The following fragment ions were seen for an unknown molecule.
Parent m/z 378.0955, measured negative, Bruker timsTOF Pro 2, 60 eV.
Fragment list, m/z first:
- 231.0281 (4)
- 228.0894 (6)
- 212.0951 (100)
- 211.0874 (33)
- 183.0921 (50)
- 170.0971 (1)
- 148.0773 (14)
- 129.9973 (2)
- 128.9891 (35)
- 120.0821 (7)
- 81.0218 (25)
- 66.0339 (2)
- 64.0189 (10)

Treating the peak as [M-H]- leaves a neutral of 378.0955 + 1.0073 = 379.1028 Da.
For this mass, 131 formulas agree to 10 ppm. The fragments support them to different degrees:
C15H15F2N7OS +0.2 ppm, 100%
C17H21N3O3S2 +0.9 ppm, 98%
C13H17F3N5O3P +1.8 ppm, 100%
C15H15F2N7OS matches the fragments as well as C17H21N3O3S2; still, the formula is C17H21N3O3S2 (+0.9 ppm, RDBE 9).
Annotated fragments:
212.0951 C13H12N2O-, loss of C4H8NO2S2
211.0874 C13H11N2O-, loss of C4H9NO2S2
183.0921 C12H11N2-, loss of C5H9NO3S2
148.0773 C9H10NO-, loss of C8H10N2O2S2
128.9891 C4H3NO2S-, loss of C13H17N2OS
Annotated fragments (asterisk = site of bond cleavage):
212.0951 *c1c[nH]c(C(=O)Nc2cc(C)cc(C)c2)c1
211.0874 *c1c[nH]c(C(=O)Nc2cc(C)cc(C)c2)c1
148.0773 *C(=O)Nc1cc(C)cc(C)c1
128.9891 *c1cc(S(*)(=O)=O)c[nH]1
What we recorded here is N-(3,5-dimethylphenyl)-4-(thiomorpholine-4-sulfonyl)-1H-pyrrole-2-carboxamide, with formula C17H21N3O3S2 and SMILES Cc1cc(C)cc(NC(=O)c2cc(S(=O)(=O)N3CCSCC3)c[nH]2)c1.
